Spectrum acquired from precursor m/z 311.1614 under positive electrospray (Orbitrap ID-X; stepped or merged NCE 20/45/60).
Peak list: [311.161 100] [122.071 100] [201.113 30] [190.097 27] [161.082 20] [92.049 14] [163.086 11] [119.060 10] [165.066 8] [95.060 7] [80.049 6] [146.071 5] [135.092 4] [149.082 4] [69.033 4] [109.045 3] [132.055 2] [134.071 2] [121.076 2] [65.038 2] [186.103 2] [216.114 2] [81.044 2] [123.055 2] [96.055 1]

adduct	[M+H]+
formula	C16H18N6O
smiles	O=C(c1cc2c(nn1)CCC2)N1CCN(c2ncccn2)CC1
